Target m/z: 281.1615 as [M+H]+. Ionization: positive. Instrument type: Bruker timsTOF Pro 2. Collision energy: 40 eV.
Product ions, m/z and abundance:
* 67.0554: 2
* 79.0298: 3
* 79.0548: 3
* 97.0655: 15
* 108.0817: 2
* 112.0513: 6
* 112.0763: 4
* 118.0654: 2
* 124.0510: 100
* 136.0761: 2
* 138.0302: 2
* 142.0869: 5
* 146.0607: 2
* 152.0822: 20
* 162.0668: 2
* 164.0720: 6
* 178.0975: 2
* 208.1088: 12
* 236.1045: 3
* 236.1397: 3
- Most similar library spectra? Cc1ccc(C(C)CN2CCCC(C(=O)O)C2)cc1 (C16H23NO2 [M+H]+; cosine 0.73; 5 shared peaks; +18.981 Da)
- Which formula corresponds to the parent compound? C13H20N4O3
- How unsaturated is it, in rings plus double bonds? 6
- Translate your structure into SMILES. CCOc1cc(NCC2(C(N)=O)CCOCC2)ncn1
